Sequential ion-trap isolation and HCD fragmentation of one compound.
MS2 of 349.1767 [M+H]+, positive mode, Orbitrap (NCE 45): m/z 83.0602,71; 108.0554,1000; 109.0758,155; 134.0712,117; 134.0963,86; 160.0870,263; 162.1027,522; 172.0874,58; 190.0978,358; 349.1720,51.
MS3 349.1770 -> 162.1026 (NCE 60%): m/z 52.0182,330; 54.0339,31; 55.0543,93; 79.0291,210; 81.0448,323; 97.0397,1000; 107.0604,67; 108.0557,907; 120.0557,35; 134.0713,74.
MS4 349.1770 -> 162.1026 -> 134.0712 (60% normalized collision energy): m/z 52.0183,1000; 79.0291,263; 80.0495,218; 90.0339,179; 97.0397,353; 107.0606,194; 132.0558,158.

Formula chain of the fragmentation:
C19H21N6O+ -(C10H9N3O)-> C9H12N3+ -(C2H4)-> C7H8N3+
Suggest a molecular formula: C19H20N6O
Any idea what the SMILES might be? O=C(Nc1ccc(-c2cnc[nH]2)cc1)C1CCN(c2cnccn2)CC1
